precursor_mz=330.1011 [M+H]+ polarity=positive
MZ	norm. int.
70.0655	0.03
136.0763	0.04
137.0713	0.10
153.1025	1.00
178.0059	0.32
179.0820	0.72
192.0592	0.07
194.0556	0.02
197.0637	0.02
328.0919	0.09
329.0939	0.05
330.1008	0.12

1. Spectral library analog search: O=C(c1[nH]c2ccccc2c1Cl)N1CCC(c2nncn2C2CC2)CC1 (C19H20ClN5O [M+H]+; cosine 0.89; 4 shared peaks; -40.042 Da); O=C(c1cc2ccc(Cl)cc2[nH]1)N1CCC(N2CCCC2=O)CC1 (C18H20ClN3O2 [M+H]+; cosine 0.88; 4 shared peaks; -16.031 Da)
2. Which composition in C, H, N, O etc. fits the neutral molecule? C17H16ClN3O2
3. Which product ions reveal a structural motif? 70.0655 = pyrrolinium (proline/pyrrolidine immonium)
4. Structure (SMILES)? Cc1cc(C2CCCN2C(=O)c2[nH]c3ccccc3c2Cl)no1
5. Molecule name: 3-chloro-2-[2-(5-methyl-1,2-oxazol-3-yl)pyrrolidine-1-carbonyl]-1H-indole
6. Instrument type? Bruker timsTOF Pro 2
7. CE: 20 eV
8. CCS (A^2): 172.1
